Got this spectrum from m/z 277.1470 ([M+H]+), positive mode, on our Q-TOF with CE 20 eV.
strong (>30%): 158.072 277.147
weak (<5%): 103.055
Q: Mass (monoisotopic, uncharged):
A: 276.1386
Q: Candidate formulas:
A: C11H18F2N4O2 (-0.2 ppm), C14H17FN4O (+3.9 ppm), C14H20N4S (-4.1 ppm), C17H16N4 (+8.1 ppm); 16 CHNOPSFCl formulas within 10 ppm
Q: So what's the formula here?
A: C14H17FN4O
Q: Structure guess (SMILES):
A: OCC1CC(F)CN1Cc1cnn(-c2ccccc2)n1
Q: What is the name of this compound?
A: [(2S,4S)-4-fluoro-1-[(2-phenyl-2H-1,2,3-triazol-4-yl)methyl]pyrrolidin-2-yl]methanol
